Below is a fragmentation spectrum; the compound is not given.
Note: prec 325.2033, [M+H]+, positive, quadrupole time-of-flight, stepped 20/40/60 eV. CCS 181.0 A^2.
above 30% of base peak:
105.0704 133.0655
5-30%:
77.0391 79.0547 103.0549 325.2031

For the [M+H]+ case the neutral comes to 325.2033 - 1.0073 = 324.1960 Da.
Formula: C19H24N4O, +3.1 ppm, RDBE 10 (one of 23 candidates at 10 ppm).
My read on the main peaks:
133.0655 C9H9O+, loss of C10H16N4
105.0704 C8H9+, loss of C11H16N4O
103.0549 C8H7+, loss of C11H18N4O
77.0391 C6H5+, loss of C13H20N4O; phenyl
Substructure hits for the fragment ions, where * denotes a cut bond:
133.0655 *C(=O)c1ccc(C)cc1C
105.0704 *c1ccc(C)cc1C
103.0549 *c1ccc(C)cc1C
Candidate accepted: Cc1ccc(C(=O)N2CCC(c3n[nH]c(C4CC4)n3)CC2)c(C)c1, C19H24N4O.
Heads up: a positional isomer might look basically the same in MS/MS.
